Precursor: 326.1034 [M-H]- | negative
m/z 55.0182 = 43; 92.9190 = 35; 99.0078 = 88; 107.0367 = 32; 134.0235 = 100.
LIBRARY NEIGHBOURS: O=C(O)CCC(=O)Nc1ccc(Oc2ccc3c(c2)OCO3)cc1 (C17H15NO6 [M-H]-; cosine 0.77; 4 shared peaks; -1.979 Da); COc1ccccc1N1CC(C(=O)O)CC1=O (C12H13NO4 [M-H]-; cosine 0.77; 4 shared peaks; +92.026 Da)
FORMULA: C18H17NO5
CLASS: Benzene and substituted derivatives / Diphenylethers
SMILES: COc1ccccc1Oc1ccc(N2CC(C(=O)O)CC2=O)cc1
INSTRUMENT: Orbitrap ID-X
COLLISION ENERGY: NCE 60
